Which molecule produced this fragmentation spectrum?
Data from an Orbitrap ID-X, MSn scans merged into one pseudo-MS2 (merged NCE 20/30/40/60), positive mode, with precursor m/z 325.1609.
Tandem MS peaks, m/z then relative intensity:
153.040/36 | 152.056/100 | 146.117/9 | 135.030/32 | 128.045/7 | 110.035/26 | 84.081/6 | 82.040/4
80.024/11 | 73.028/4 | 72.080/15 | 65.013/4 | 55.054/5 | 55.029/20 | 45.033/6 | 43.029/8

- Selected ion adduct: [M+H]+
- Molecular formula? C13H20N6O4
- Which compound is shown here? Valacyclovir
- 2D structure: CC(C)C(N)C(=O)OCCOCn1cnc2c(=O)nc(N)[nH]c21
